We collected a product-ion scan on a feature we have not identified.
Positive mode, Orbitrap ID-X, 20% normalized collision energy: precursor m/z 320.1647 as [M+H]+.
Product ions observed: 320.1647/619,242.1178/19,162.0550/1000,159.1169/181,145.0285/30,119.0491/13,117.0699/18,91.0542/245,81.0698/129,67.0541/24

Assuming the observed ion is [M+H]+, M is 320.1647 - 1.0073 = 319.1574 Da.
Q: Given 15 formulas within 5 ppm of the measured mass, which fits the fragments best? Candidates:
C12H23FN5O2P +0.3 ppm, 38%
C21H21NO2 +0.6 ppm, 100%
C11H19F2N7O2 +1.9 ppm, 38%
C18H22FNO3 -3.0 ppm, 100%
C16H21F4NO +4.7 ppm, 37%
Fragment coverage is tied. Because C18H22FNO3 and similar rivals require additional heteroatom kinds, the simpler C21H21NO2 is chosen (+0.6 ppm; RDBE 12).
Candidate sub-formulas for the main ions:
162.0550 C9H8NO2+, loss of C12H14
159.1169 C12H15+, loss of C9H7NO2
145.0285 C9H5O2+, loss of C12H17N
91.0542 C7H7+, loss of C14H15NO2
81.0698 C6H9+, loss of C15H13NO2
Suggested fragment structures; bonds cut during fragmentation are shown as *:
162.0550 *NC(=O)c1cc2ccccc2o1
159.1169 *CC1(c2ccccc2)CCCC1
145.0285 *C(=O)c1cc2ccccc2o1
81.0698 *CC1(*)CCCC1
Answer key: N-[(1-phenylcyclopentyl)methyl]-1-benzofuran-2-carboxamide (C21H21NO2); SMILES O=C(NCC1(c2ccccc2)CCCC1)c1cc2ccccc2o1
